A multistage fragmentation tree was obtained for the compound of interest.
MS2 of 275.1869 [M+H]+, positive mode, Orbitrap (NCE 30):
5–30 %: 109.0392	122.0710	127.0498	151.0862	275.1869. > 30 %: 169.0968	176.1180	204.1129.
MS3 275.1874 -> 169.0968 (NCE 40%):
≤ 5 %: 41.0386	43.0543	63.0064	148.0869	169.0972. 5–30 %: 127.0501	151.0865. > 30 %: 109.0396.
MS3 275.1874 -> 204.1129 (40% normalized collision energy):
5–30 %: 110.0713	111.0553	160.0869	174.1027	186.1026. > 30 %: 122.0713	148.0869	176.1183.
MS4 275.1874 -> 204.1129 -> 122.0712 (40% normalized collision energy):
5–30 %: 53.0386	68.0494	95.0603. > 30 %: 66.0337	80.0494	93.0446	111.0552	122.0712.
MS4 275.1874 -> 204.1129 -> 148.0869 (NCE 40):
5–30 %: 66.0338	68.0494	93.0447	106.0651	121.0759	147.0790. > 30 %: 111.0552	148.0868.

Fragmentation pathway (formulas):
C15H23N4O+ -(C4H9N)-> C11H14N3O+ -(C5H6O)-> C6H8N3+
C15H23N4O+ -(C4H9N)-> C11H14N3O+ -(C3H4O)-> C8H10N3+
Question: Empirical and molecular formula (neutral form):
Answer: C15H22N4O
Question: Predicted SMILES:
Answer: Cc1ccnc(N2CCC(C(=O)N3CCCC3)CC2)n1
